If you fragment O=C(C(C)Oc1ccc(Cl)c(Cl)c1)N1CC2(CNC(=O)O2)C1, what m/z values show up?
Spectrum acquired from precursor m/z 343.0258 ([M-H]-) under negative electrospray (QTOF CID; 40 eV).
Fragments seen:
124.980	11	C6H2ClO-
160.956	100	C6H3Cl2O-
173.988	19	C7H6Cl2N-
214.967	6	C9H5Cl2O2-
